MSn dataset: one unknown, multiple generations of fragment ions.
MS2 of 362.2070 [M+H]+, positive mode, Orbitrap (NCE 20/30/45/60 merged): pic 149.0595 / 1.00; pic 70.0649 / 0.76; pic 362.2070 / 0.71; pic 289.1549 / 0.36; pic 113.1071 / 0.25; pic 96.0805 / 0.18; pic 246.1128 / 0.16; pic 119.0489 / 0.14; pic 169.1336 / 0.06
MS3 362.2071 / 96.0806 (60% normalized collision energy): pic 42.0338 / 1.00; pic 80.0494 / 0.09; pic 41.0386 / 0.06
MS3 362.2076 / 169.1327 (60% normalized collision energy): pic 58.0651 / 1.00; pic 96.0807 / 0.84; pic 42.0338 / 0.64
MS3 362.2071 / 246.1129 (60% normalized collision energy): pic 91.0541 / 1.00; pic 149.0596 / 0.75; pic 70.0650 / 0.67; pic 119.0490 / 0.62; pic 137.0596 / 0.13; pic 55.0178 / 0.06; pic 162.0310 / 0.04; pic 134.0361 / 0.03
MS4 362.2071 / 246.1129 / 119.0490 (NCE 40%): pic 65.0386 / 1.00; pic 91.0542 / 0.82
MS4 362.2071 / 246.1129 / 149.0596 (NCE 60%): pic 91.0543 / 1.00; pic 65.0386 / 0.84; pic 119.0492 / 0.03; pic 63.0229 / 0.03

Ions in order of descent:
C19H28N3O4+, minus C13H18N2O4 gives C6H10N+
C19H28N3O4+, minus C10H11NO3 gives C9H17N2O+
C19H28N3O4+, minus C5H12N2O gives C14H16NO3+, minus C6H9NO2 gives C8H7O+
C19H28N3O4+, minus C5H12N2O gives C14H16NO3+, minus C5H7NO gives C9H9O2+
formula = C19H27N3O4
smiles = CC(C(=O)NC1CCN(CC(=O)N(C)C)CC1)c1ccc2c(c1)OCO2
